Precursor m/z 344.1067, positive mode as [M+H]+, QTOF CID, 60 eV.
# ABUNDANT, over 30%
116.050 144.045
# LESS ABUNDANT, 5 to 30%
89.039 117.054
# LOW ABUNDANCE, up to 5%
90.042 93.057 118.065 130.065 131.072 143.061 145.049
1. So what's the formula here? C17H17N3O3S
2. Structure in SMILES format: O=S(=O)(CCNC(=O)c1cc2ccccn2c1)Nc1ccccc1
